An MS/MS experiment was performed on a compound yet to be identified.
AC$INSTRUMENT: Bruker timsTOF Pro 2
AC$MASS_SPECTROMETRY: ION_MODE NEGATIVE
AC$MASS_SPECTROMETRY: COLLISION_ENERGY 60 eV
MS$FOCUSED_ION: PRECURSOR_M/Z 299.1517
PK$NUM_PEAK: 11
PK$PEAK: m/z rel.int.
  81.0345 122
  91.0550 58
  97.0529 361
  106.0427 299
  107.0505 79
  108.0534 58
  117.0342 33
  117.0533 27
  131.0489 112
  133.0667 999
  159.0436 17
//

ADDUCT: [M-H]-
NEUTRAL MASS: 300.1586
PRECURSOR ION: C16H19N4O2-
FRAGMENTS: 133.0667 C9H9O-, 131.0489 C9H7O-, 117.0342 C8H5O-, 107.0505 C7H7O-, 106.0427 C5H4N3-, 97.0529 C3H5N4-, 91.0550 C7H7-, 81.0345 C5H5O-
FORMULA: C16H20N4O2
RDBE: 9
GROUPS: amide; benzene ring
SMILES: CC(C)n1cnnc1CNC(=O)C1CCOc2ccccc21
